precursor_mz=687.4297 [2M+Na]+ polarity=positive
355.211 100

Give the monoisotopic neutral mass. 332.2212
Q: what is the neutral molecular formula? C18H28N4O2
What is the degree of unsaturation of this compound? 7
MS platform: Bruker timsTOF Pro 2
CE: 60 eV
Collision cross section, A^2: 260.2
